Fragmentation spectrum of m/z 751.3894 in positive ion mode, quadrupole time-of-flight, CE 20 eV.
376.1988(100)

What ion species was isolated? [2M+H]+. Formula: C18H25N5O4.
